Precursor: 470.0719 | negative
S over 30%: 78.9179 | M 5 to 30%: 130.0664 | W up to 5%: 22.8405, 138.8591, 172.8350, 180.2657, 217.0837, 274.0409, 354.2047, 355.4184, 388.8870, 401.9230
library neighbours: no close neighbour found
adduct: [M+HCOO]-
formula: C21H20BrN3O2
diagnostic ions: 78.9179 = bromide
smiles: NC(=O)c1cn(CC(=O)N2CCCC2c2ccccc2Br)c2ccccc12
name: 1-{2-[2-(2-bromophenyl)pyrrolidin-1-yl]-2-oxoethyl}-1H-indole-3-carboxamide
instrument: Bruker timsTOF Pro 2
collision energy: 40 eV
ccs: 197.8
